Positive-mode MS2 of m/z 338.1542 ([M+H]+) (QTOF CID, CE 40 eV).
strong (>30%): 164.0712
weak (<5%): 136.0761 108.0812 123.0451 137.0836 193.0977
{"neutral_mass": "337.1460", "precursor_ion": "C16H24N3O3S+", "fragments": "164.0712 C9H10NO2+, 136.0761 C8H10NO+, 108.0812 C7H10N+", "formula": "C16H23N3O3S", "rdbe": "7", "groups": "amide; thioether; pyridine", "name": "2-[1-(5-ethyl-1-methyl-6-oxo-1,6-dihydropyridin-3-yl)-N-[(thietan-3-yl)methyl]formamido]-N-methylacetamide", "smiles": "CCc1cc(C(=O)N(CC(=O)NC)CC2CSC2)cn(C)c1=O"}
